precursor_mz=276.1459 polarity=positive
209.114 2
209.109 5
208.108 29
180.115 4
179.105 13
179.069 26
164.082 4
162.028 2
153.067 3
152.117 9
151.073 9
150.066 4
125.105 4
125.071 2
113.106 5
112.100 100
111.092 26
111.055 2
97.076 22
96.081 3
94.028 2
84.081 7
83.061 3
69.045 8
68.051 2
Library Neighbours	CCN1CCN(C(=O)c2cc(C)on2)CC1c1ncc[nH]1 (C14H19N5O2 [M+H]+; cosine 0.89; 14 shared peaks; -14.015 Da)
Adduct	[M+H]+
Candidate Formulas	C13H17N5O2 (+1.4 ppm), C8H20F3N5S (-1.9 ppm), C13H25NOS2 (+3.2 ppm), C12H22ClN3O2 (-5.2 ppm), C12H21NO6 (+6.3 ppm); 11 CHNOPSFCl formulas within 10 ppm
Formula	C13H17N5O2
Fragments	208.108 C10H14N3O2+, 179.069 C8H9N3O2+, 112.100 C6H12N2+, 111.092 C6H11N2+, 97.076 C5H9N2+
Smiles	CCN1CCN(C(=O)c2ccon2)CC1c1ncc[nH]1
Instrument	Bruker timsTOF Pro 2
Collision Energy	40 eV
Ccs	157.7
